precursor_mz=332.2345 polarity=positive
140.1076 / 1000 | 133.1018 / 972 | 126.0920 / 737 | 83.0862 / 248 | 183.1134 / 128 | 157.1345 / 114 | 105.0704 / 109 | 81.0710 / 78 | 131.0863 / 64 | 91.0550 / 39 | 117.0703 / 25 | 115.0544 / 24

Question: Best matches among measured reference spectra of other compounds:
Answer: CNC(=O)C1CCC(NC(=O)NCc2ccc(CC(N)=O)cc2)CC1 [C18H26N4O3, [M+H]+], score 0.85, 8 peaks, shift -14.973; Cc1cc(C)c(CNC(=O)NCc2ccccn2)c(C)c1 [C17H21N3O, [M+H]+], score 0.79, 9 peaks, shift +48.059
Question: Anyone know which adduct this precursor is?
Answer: [M+H]+
Question: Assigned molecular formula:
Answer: C19H29N3O2
Question: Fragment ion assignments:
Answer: 183.1134 C9H15N2O2+; 157.1345 C8H17N2O+; 140.1076 C8H14NO+; 133.1018 C10H13+; 126.0920 C7H12NO+; 105.0704 C8H9+; 83.0862 C6H11+; 81.0710 C6H9+
Question: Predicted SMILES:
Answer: CNC(=O)C1CCC(NC(=O)NC(C)c2cc(C)cc(C)c2)CC1
Question: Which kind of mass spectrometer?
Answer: Bruker timsTOF Pro 2
Question: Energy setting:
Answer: 40 eV
Question: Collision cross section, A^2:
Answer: 185.2
